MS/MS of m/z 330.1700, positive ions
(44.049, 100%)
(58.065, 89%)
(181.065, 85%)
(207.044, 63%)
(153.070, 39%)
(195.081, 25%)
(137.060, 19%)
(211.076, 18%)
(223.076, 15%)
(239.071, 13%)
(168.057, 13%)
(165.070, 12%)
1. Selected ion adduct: [M+H]+
2. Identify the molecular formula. C19H23NO4
3. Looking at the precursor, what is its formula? C19H24NO4+
4. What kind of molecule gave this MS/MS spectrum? Alkaloids and derivatives / Morphinans
5. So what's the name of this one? Sinomenine
6. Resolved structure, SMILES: C1c2ccc(OC)c(O)c2C23CCN(C)C1C2C=C(OC)C(=O)C3
7. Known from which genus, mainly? Sinomenium
8. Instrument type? Orbitrap ID-X
9. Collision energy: NCE 60
